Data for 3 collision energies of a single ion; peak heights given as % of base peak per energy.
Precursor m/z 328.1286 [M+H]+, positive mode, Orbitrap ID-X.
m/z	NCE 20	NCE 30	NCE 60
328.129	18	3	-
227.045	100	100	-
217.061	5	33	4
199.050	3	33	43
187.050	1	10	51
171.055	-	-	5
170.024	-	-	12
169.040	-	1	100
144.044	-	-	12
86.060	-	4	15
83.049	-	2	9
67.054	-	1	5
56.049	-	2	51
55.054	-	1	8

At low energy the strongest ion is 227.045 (C12H7N2O3+), but at high energy 169.040 (C10H5N2O+) outgrows it.
{"fragments": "227.045 C12H7N2O3+, 199.050 C11H7N2O2+, 187.050 C10H7N2O2+, 170.024 C10H4NO2+, 169.040 C10H5N2O+, 86.060 C4H8NO+, 56.049 C3H6N+", "formula": "C17H17N3O4", "smiles": "O=C(Cn1cnc2c(oc3ccccc32)c1=O)NC1CCOCC1"}
